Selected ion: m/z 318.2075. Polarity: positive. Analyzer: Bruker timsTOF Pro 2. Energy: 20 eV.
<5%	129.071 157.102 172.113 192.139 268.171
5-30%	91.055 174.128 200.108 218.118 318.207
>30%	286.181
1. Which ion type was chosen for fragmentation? [M+H]+
2. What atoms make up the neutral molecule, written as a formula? C19H27NO3
3. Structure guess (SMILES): COC1(CC(=O)N2CCCC(CO)(c3ccccc3)C2)CCC1
4. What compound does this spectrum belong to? 1-[3-(hydroxymethyl)-3-phenylpiperidin-1-yl]-2-(1-methoxycyclobutyl)ethan-1-one
